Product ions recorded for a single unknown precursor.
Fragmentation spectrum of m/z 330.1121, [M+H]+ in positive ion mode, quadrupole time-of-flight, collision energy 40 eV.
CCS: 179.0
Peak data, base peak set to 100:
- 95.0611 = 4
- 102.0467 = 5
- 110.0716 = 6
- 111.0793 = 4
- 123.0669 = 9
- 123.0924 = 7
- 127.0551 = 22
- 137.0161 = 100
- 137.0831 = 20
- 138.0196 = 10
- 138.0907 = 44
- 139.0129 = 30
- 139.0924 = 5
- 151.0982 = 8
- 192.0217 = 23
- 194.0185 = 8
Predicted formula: C16H16ClN5O. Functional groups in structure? tertiary amine, benzene ring, aryl chloride. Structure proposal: Cc1nnc2n1CCN(Cc1ncc(-c3ccc(Cl)cc3)o1)C2. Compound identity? 5-(4-chlorophenyl)-2-({3-methyl-5H,6H,7H,8H-[1,2,4]triazolo[4,3-a]pyrazin-7-yl}methyl)-1,3-oxazole.
